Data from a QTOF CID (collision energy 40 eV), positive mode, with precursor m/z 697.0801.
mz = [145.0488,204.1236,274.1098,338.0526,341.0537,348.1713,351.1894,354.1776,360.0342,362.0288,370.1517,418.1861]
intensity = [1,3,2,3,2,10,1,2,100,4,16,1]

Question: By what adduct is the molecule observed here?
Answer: [2M+Na]+
Question: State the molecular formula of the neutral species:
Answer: C15H15NO4S2
Question: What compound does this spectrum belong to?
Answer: 7-(1-benzothiophene-3-sulfonyl)-7-azabicyclo[2.2.1]heptane-2-carboxylic acid
Question: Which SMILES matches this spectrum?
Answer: O=C(O)C1CC2CCC1N2S(=O)(=O)c1csc2ccccc12
